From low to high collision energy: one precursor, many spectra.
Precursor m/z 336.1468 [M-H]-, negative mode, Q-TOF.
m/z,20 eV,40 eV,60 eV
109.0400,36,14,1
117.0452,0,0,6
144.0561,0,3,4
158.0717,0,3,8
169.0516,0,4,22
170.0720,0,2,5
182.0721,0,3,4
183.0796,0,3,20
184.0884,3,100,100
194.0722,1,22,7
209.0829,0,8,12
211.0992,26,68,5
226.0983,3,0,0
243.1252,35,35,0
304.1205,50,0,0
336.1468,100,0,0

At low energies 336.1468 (C18H18N5O2-) dominates the spectrum; 184.0884 (C11H10N3-) does so at high energies.
Fragments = 304.1205 C17H14N5O-, 243.1252 C13H15N4O-, 211.0992 C12H11N4-, 209.0829 C12H9N4-, 194.0722 C12H8N3-, 184.0884 C11H10N3-, 169.0516 C9H5N4-, 109.0400 C5H5N2O-
Formula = C18H19N5O2
Smiles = c1(-c2c[nH]c(C3CC(OC)CN3C(=O)c3ccc[nH]3)n2)cccnc1
